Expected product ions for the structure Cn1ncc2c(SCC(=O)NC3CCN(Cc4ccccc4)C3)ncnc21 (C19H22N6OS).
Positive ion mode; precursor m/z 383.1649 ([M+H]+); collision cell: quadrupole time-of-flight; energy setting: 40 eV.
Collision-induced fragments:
**INTENSE, >30%** 91.055 [C7H7+] 179.039 [C7H7N4S+] 207.034 [C8H7N4OS+]
**MODERATE, 5-30%** 177.139 [C11H17N2+] 203.118 [C12H15N2O+]
Ion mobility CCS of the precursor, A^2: 194.9
